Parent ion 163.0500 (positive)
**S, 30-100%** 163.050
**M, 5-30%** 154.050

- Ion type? [M+H]+
- Possible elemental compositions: C8H6N2O2 (-1.3 ppm)
- Deduce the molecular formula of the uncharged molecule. C8H6N2O2
- Which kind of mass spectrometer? Orbitrap ID-X
- Collision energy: 20% (normalized)
